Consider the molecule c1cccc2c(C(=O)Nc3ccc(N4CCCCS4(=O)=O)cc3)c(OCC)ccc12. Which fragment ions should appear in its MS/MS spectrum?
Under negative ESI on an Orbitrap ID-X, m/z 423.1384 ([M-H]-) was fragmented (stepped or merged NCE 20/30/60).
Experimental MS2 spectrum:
63.962; 100% = O2S- / 64.970; 29% = HO2S- / 143.050; 23% / 159.055; 18% = C9H7N2O- / 313.133; 9% = C21H17N2O- / 357.159; 13% = C23H21N2O2- / 423.137; 51% = C23H23N2O4S-
